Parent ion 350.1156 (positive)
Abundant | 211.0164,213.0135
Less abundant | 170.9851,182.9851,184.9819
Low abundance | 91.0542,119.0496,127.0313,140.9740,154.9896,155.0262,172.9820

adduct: [M+H]+
candidate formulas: C17H20FN3S2 (+0.2 ppm), C18H20ClNO4 (+0.7 ppm), C9H25ClN5O3PS (-6.0 ppm), C10H25FN3O3PS2 (+6.9 ppm); 86 CHNOPSFCl formulas within 10 ppm
formula: C18H20ClNO4
fragments: 211.0164 C10H8ClO3+; 182.9851 C8H4ClO3+; 170.9851 C7H4ClO3+; 154.9896 C7H4ClO2+; 127.0313 C7H8Cl+
smiles: C#CC(NC(=O)c1cc(Cl)c2c(c1)OCCCO2)C1CCOCC1
name: 9-chloro-N-[1-(oxan-4-yl)prop-2-yn-1-yl]-3,4-dihydro-2H-1,5-benzodioxepine-7-carboxamide
instrument: Bruker timsTOF Pro 2
collision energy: 40 eV
ccs: 183.1
